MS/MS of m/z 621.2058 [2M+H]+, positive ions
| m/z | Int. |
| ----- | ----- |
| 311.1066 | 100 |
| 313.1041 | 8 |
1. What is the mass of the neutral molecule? 310.0987
2. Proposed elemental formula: C14H18N2O4S
3. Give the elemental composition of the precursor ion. C28H37N4O8S2+
4. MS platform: Bruker timsTOF Pro 2
5. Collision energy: 20 eV
6. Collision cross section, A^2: 238.3
